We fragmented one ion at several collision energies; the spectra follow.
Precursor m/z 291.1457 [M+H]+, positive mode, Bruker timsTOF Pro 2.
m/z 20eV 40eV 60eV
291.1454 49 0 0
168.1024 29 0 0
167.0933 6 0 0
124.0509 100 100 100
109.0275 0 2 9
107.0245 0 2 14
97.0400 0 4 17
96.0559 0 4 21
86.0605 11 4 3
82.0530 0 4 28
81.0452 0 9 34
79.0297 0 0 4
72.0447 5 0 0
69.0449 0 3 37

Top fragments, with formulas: 168.1024 C9H14NO2+; 124.0509 C5H6N3O+; 107.0245 C5H3N2O+; 97.0400 C4H5N2O+; 96.0559 C4H6N3+; 86.0605 C4H8NO+; 82.0530 C4H6N2+; 81.0452 C4H5N2+. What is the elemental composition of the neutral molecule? C14H18N4O3. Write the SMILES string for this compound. Cc1ccc(C2COCCN2C(=O)Nc2cnn(C)c2)o1. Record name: N-(1-methyl-1H-pyrazol-4-yl)-3-(5-methylfuran-2-yl)morpholine-4-carboxamide.
